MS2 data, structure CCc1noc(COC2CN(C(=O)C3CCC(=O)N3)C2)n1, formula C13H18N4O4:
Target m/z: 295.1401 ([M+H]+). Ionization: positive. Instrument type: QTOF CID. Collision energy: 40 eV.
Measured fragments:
```
113.071 0.08
111.056 0.20
109.077 0.28
97.077 0.07
96.045 0.07
84.046 1.00
83.062 0.09
81.046 0.54
```
Ion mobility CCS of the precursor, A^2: 161.2
